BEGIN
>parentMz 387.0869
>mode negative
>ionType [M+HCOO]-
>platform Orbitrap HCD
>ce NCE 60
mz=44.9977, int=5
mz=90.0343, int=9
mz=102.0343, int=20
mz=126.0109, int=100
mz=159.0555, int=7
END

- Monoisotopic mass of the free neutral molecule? 342.0884
- Which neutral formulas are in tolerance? C10H14F4N6OS (+0.3 ppm), C17H15ClN4O2 (+1.0 ppm), C7H15F5N6O2S (-3.0 ppm), C11H16F6O5 (-4.4 ppm); 53 CHNOPSFCl formulas within 5 ppm
- What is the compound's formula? C17H15ClN4O2
- Annotated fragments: 102.0343 C7H4N-; 90.0343 C6H4N-
- rdbe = 12
- Annotated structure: Cn1nc(CNC(=O)Nc2ccccc2Cl)c2ccccc2c1=O
